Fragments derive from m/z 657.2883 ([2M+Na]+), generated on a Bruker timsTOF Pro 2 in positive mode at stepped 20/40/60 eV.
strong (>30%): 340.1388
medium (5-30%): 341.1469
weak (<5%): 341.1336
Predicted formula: C15H19N5O3.
